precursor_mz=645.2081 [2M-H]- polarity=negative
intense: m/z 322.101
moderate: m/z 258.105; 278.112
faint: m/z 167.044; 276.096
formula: C15H15F2N3O3
fragments: 322.101 C15H14F2N3O3-; 278.112 C14H14F2N3O-; 258.105 C14H13FN3O-
smiles: O=C(O)C1CCCCN1C(=O)c1ccc2[nH]c(C(F)F)nc2c1
instrument: Bruker timsTOF Pro 2
collision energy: stepped 20/40/60 eV
ccs: 238.2
